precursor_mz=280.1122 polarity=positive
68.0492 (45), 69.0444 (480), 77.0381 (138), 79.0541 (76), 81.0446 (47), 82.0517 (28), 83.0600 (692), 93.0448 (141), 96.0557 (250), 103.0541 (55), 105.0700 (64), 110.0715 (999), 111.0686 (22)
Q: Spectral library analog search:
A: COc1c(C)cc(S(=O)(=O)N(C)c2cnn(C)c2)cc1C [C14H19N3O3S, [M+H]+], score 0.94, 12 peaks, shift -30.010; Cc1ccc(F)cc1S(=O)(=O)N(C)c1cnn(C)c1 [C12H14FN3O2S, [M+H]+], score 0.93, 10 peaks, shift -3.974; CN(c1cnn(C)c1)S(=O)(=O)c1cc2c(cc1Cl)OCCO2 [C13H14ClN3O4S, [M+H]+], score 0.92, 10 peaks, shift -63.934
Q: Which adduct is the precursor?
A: [M+H]+
Q: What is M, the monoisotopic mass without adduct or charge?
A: 279.1041
Q: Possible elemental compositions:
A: C8H12F3N7O (-2.2 ppm), C13H17N3O2S (+2.8 ppm), C10H15F6NO (-3.1 ppm), C8H18ClN7S (+5.8 ppm); 24 CHNOPSFCl formulas within 10 ppm
Q: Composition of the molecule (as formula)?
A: C13H17N3O2S
Q: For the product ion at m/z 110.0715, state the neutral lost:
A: C8H10O2S
Q: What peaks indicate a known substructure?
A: 77.0381 = phenyl
Q: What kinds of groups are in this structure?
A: sulfonamide; benzene ring; pyrazole
Q: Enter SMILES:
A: Cc1ccc(S(=O)(=O)N(C)c2cnn(C)c2)cc1C
Q: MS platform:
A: Bruker timsTOF Pro 2
Q: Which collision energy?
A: 60 eV
Q: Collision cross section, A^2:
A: 168.2
